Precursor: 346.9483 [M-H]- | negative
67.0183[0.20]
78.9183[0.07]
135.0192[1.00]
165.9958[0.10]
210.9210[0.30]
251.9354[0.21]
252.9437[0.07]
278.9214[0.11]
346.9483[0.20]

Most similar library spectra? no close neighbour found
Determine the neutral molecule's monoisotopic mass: 347.9568
Deduce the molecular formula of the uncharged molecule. C14H9BrN2O2S
What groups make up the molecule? amide; benzene ring; furan; thiazole; aryl bromide
Structural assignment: c1(-c2ccc(Br)cc2)csc(NC(=O)c2ccco2)n1
MS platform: Orbitrap ID-X
Collision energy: NCE 45
